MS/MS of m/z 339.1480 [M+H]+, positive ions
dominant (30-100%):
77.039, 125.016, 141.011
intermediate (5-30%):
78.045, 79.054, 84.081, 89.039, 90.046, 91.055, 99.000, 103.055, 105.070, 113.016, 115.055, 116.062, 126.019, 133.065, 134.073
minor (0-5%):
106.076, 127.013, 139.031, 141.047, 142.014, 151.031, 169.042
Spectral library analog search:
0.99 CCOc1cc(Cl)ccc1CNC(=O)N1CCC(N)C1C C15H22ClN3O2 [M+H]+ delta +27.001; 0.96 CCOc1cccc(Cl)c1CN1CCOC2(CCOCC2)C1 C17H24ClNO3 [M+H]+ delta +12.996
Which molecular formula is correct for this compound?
C17H23ClN2O3
Which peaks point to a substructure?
125.016 = chlorobenzyl, 91.055 = benzyl/tropylium, 77.039 = phenyl
Give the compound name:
1-acetyl-N-[(4-chloro-2-ethoxyphenyl)methyl]-3-methylpyrrolidine-3-carboxamide
SMILES:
CCOc1cc(Cl)ccc1CNC(=O)C1(C)CCN(C(C)=O)C1
Instrument:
Bruker timsTOF Pro 2
Energy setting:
60 eV
Collision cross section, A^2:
179.2
